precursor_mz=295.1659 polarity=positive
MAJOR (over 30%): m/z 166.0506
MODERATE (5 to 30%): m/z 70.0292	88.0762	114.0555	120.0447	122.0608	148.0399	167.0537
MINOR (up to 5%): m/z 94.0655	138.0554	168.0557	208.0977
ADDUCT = [M+H]+
FORMULA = C15H22N2O4
FRAGMENTS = 166.0506 C8H8NO3+, 122.0608 C7H8NO+, 114.0555 C5H8NO2+, 88.0762 C4H10NO+, 70.0292 C3H4NO+
RDBE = 6
GROUPS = ester, amide, morpholine
SMILES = Cc1[nH]c(C(=O)N2CCOCC2)c(C)c1C(=O)OC(C)C
INSTRUMENT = Bruker timsTOF Pro 2
COLLISION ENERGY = 40 eV
CCS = 174.4
